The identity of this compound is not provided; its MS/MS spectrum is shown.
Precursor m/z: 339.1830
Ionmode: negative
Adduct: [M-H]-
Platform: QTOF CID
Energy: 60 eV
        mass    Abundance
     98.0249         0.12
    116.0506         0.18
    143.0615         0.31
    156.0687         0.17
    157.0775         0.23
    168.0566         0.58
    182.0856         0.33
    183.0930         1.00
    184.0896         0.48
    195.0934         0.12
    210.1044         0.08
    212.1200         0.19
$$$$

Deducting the [M-H]- adduct from the precursor gives 339.1830 + 1.0073 = 340.1903 Da.
Q: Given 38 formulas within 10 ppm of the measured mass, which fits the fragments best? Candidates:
C19H24N4O2 +1.0 ppm, 100%
C9H22F2N10O2 +2.2 ppm, 87%
C12H21FN10O +5.6 ppm, 82%
C15H20N10 +8.9 ppm, 97%
With C19H24N4O2, the peak at m/z 98.0249 becomes C4H4NO2-; with C15H20N10 it stays unassigned.
Fragment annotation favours C19H24N4O2, with a +1.0 ppm error and RDBE of 10.
Reading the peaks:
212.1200 C13H14N3-, loss of C6H9NO2
184.0896 C11H10N3-, loss of C8H13NO2
183.0930 C12H11N2-, loss of C7H12N2O2
182.0856 C12H10N2-, loss of C7H13N2O2
168.0566 C10H6N3-, loss of C9H17NO2
157.0775 C10H9N2-, loss of C9H14N2O2
143.0615 C9H7N2-, loss of C10H16N2O2
Which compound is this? N-ethyl-4-oxo-4-[2-(4-phenyl-1H-imidazol-2-yl)pyrrolidin-1-yl]butanamide, C19H24N4O2, SMILES CCNC(=O)CCC(=O)N1CCCC1c1nc(-c2ccccc2)c[nH]1.
